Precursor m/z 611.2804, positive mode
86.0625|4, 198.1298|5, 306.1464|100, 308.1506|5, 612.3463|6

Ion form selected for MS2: [2M+H]+
Empirical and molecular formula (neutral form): C15H19N3O4
What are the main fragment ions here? 306.1464 C15H20N3O4+
Groups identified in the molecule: amide; morpholine; furan
Putative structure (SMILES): CC(C)c1nnc(C2COCCN2C(=O)Cc2ccoc2)o1
Instrument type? Bruker timsTOF Pro 2
Collision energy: 20 eV
Collision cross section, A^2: 236.0
